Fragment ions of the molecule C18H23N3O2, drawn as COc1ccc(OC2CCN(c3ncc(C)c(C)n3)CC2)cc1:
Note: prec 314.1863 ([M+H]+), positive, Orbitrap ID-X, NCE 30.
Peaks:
-----
Masse 190.134 Int. 100
Masse 136.087 Int. 75
Masse 162.102 Int. 14
Masse 314.186 Int. 12
Masse 176.118 Int. 3
-----
